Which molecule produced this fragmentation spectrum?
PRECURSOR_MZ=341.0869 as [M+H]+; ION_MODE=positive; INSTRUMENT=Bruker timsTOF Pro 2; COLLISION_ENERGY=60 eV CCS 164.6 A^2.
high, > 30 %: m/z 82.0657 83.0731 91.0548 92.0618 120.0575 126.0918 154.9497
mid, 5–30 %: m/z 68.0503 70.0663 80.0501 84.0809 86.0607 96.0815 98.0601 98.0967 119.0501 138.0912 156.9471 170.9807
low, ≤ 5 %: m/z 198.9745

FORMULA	C15H21BrN2O2
SMILES	CNCC1CCN(C(=O)C(C)Oc2ccc(Br)cc2)C1
